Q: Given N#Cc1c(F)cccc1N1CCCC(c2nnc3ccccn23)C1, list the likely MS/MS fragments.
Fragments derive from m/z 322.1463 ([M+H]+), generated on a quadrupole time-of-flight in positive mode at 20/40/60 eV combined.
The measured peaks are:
93.0455	4.6
121.0328	3.2
132.0576	2.6
133.0642	3.1
146.0719	5.8
147.0362	2.9
149.0516	2.3
158.0716	4.4
163.0675	17.0
172.0564	2.2
172.0877	3.8
174.1034	8.2
186.1031	3.9
189.0825	6.6
203.0980	3.0
322.1481	100.0
CCS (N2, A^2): 168.5
